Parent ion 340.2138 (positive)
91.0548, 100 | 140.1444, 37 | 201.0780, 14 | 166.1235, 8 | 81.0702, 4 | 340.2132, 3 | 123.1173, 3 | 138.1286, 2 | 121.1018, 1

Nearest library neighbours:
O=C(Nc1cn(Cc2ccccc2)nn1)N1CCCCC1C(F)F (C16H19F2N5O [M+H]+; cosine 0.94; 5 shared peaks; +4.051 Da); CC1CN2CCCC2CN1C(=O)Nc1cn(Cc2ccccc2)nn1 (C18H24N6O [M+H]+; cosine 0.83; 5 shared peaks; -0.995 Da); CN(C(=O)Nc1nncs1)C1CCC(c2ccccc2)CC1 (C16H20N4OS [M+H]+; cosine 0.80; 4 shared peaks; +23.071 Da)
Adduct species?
[M+H]+
Neutral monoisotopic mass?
339.2059
Which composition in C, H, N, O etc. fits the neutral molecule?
C19H25N5O
Annotated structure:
O=C(Nc1ncn(Cc2ccccc2)n1)N1CCC2CCCCC2C1
Instrument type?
Bruker timsTOF Pro 2
CE:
40 eV
CCS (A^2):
190.1
